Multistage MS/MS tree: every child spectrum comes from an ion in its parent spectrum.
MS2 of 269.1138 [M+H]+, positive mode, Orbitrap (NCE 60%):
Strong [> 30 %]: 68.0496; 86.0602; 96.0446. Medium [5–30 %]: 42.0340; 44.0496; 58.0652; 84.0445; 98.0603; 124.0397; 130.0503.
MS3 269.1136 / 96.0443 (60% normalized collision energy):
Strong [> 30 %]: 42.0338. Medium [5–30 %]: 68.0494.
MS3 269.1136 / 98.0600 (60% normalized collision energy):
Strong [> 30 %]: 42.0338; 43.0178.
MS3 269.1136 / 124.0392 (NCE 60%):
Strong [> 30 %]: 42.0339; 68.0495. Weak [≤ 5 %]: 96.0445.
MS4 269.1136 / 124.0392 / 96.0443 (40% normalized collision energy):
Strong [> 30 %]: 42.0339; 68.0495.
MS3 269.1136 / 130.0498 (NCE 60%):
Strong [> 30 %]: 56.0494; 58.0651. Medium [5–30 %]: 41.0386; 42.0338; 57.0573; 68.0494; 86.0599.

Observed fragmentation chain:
C12H17N2O5+, minus C7H11NO4 gives C5H6NO+
C12H17N2O5+, minus C7H9NO4 gives C5H8NO+
C12H17N2O5+, minus C6H11NO3 gives C6H6NO2+, minus CO gives C5H6NO+
C12H17N2O5+, minus C7H9NO2 gives C5H8NO3+
{"formula": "C12H16N2O5", "smiles": "Cc1nc(C)c(C(=O)N2CCOCC2CC(=O)O)o1"}
